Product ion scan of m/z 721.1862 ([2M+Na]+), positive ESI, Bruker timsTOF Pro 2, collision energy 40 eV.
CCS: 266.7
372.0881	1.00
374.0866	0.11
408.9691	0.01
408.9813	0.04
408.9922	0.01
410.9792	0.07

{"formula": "C17H19NO5S", "fragments": "372.0881 C17H19NNaO5S+"}
